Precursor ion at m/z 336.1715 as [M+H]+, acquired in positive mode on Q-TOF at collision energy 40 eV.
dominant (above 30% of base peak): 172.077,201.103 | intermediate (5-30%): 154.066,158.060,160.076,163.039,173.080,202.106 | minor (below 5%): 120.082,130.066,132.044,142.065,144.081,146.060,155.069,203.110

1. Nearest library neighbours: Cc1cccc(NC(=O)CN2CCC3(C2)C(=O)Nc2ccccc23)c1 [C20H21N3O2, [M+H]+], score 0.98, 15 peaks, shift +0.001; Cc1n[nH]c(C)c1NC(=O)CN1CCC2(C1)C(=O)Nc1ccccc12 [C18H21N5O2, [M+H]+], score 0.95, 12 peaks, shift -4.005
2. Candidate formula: C20H21N3O2
3. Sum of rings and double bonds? 12
4. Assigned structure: Cc1ccccc1NC(=O)CN1CCC2(C1)C(=O)Nc1ccccc12
5. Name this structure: N-(2-methylphenyl)-2-{2-oxo-1,2-dihydrospiro[indole-3,3'-pyrrolidin]-1'-yl}acetamide
